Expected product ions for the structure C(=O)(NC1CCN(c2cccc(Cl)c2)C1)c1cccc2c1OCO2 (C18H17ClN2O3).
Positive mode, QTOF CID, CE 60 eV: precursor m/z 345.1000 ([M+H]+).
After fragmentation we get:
+++ (> 30 %): [149.0230 [C8H5O3+]]
++ (5–30 %): [111.0000 [C6H4Cl+] / 138.0087 [C7H5ClN+] / 143.0733 [C10H9N+]]
+ (≤ 5 %): [122.0357]
Collision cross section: 172.3
